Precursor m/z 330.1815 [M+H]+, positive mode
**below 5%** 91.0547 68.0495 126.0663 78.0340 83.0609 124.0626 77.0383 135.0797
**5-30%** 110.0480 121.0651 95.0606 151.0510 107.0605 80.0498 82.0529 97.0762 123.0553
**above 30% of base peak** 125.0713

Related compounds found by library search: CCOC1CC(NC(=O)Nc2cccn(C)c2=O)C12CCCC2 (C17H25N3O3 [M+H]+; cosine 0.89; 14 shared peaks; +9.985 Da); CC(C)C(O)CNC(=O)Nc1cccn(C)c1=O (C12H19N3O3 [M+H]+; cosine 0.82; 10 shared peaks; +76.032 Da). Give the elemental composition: C18H23N3O3. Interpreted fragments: 151.0510 C7H7N2O2+; 125.0713 C6H9N2O+; 121.0651 C8H9O+; 110.0480 C5H6N2O+; 95.0606 C5H7N2+. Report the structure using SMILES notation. N(C(=O)NCC(C)Cc1ccc(OC)cc1)c1cccn(C)c1=O. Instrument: Bruker timsTOF Pro 2. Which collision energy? 60 eV. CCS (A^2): 172.9.
